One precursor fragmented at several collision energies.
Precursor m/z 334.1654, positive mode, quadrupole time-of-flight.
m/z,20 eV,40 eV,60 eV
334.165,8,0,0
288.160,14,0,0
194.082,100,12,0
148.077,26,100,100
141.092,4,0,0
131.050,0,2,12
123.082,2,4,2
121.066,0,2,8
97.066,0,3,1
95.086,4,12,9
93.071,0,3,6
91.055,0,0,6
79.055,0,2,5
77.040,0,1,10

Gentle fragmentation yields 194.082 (C10H12NO3+) as the main ion, while stronger fragmentation makes 148.077 (C9H10NO+) the main ion.
Give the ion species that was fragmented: [M+H]+
Formula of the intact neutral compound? C18H23NO5
SMILES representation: O=C(O)C1c2ccccc2OCCN1C(=O)CCC1CCOCC1
